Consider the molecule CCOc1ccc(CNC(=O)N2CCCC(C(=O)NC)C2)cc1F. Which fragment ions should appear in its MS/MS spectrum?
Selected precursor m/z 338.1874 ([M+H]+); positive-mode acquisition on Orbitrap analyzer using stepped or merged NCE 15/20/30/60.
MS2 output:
77.038; 3
84.080; 9
105.033; 5
125.039; 95
145.076; 4
153.071; 100
169.097; 4
338.188; 9
